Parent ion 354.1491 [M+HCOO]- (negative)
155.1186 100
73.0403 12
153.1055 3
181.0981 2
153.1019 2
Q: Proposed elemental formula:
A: C15H23N3O2S
Q: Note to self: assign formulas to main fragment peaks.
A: 155.1186 C8H15N2O-, 73.0403 C2H5N2O-
Q: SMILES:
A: Cc1ccc(CNC(=O)NCC(=O)NC2CCCCC2)s1
Q: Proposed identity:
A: N-cyclohexyl-2-({[(5-methylthiophen-2-yl)methyl]carbamoyl}amino)acetamide
Q: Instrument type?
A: Bruker timsTOF Pro 2
Q: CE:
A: 60 eV
Q: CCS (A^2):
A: 187.8
